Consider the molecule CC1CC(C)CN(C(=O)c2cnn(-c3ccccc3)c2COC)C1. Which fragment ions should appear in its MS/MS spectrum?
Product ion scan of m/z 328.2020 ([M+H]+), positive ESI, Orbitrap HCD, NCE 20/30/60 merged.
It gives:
above 30% of base peak: [183.0553 [C11H7N2O+] / 185.0709 [C11H9N2O+] / 296.1759 [C18H22N3O+]]
5-30%: [55.0540 [C4H7+] / 130.0650 / 157.0759 [C10H9N2+] / 190.0973 [C10H12N3O+] / 328.2020 [C19H26N3O2+]]
